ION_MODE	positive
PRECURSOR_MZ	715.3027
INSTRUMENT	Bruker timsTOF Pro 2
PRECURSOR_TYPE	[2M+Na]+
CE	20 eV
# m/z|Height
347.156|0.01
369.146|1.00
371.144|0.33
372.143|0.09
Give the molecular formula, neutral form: C18H23ClN4O
